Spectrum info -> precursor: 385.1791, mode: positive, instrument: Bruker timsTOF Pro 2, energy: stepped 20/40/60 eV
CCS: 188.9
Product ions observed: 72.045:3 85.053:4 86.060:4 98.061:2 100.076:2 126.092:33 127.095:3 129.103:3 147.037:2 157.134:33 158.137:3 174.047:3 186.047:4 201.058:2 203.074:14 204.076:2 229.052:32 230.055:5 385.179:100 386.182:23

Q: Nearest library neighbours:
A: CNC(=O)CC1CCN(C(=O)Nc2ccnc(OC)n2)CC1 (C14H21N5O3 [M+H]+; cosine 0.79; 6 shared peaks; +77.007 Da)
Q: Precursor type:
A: [M+H]+
Q: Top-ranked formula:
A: C19H21FN6O2
Q: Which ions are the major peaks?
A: 229.052 C11H6FN4O+, 157.134 C8H17N2O+, 126.092 C7H12NO+
Q: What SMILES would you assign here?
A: CN(C(=O)Nc1ccn(-c2cccc(F)c2C#N)n1)C1CCN2CCOC1C2
